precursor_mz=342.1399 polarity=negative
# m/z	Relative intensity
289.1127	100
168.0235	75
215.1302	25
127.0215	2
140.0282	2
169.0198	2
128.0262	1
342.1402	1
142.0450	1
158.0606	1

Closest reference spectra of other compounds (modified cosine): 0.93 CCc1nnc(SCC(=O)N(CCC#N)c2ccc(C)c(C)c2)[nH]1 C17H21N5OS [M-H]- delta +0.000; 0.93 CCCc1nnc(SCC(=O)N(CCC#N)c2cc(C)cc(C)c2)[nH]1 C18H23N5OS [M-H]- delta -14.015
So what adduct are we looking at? [M-H]-
Computed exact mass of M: 343.1467
Formula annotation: C17H21N5OS
Which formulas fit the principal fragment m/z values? 289.1127 C14H17N4OS-; 168.0235 C6H6N3OS-
Substructures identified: amide, nitrile, thioether, benzene ring
Structure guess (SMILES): CCc1nnc(SCC(=O)N(CCC#N)c2cc(C)cc(C)c2)[nH]1
Compound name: N-(2-cyanoethyl)-N-(3,5-dimethylphenyl)-2-[(5-ethyl-4H-1,2,4-triazol-3-yl)sulfanyl]acetamide
MS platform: Bruker timsTOF Pro 2
Collision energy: 20 eV
Collision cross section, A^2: 181.5
